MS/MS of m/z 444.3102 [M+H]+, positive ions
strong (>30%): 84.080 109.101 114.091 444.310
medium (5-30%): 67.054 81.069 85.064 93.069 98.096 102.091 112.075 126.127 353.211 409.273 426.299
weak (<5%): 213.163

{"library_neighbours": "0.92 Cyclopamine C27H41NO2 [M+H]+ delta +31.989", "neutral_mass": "443.3036", "candidate_formulas": "C27H41NO4 (-1.4 ppm), C28H42FNS (+1.6 ppm), C20H41N7O2S (-3.0 ppm), C24H42FNO5 (-4.0 ppm), C20H38F5N5 (-4.1 ppm); 19 CHNOPSFCl formulas within 5 ppm", "formula": "C27H41NO4", "precursor_ion": "C27H42NO4+", "smiles": "CC1=C2C(O)C3C(CC(=O)C4CC(O)CCC43C)C2CCC12OC1CC(C)CNC1C2C", "name": "Yibeissine", "reported_from": "Fritillaria pallidiflora", "instrument": "Orbitrap ID-X", "collision_energy": "45% (normalized)"}
